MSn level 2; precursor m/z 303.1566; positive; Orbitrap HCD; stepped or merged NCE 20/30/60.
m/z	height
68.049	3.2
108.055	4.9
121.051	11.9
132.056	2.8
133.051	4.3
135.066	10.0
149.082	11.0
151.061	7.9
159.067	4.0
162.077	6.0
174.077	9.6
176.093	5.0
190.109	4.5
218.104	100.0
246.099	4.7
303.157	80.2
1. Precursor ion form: [M+H]+
2. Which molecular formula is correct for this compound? C14H18N6O2
3. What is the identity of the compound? N-cyclopropyl-4-{3-methyl-[1,2,4]triazolo[4,3-a]pyrazin-8-yl}morpholine-2-carboxamide
4. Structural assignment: Cc1nnc2c(N3CCOC(C(=O)NC4CC4)C3)nccn12
